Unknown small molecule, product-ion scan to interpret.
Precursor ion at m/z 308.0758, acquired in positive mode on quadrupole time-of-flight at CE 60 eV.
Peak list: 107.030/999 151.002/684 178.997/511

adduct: [M+H]+
formula: C15H14FNO3S
smiles: O=C(O)C1CCCN(C(=O)c2cc3cc(F)ccc3s2)C1
